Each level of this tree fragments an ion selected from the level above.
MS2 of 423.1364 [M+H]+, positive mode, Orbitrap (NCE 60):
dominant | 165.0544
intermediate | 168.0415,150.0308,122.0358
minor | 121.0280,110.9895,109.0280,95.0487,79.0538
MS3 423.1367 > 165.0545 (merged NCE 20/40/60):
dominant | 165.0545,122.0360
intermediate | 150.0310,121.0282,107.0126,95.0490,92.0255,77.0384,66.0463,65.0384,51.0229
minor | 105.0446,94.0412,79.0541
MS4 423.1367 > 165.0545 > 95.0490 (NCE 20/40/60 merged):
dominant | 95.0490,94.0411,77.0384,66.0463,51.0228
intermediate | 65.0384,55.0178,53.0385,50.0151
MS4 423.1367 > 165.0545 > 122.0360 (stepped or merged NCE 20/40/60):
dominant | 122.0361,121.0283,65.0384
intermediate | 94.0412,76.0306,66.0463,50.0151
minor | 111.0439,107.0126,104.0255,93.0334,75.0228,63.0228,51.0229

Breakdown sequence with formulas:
C23H23N2O4S+ -(C14H14N2OS)-> C9H9O3+ -(C3H2O2)-> C6H7O+
C23H23N2O4S+ -(C14H14N2OS)-> C9H9O3+ -(C2H3O)-> C7H6O2+
Q: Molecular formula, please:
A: C23H22N2O4S
Q: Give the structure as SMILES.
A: COc1cccc(C(=O)Nc2ccc3c(c2)N(C(=O)c2cccs2)CCC3)c1OC
